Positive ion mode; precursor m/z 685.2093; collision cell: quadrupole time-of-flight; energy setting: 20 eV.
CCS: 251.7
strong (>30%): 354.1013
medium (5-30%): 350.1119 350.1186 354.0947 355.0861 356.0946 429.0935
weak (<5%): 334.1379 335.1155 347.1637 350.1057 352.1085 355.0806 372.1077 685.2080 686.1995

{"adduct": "[2M+Na]+", "formula": "C15H17N5O2S"}
